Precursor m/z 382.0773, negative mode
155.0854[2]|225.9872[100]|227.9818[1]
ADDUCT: [M-H]-
FORMULA: C16H22BrN3O3
FRAGMENTS: 225.9872 C9H9BrNO-
GROUPS: amide, urea, benzene ring, aryl bromide
SMILES: CNC(=O)C(NC(=O)N1CCOc2cc(Br)ccc2C1)C(C)C
INSTRUMENT: Bruker timsTOF Pro 2
COLLISION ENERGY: 20 eV
CCS: 179.7
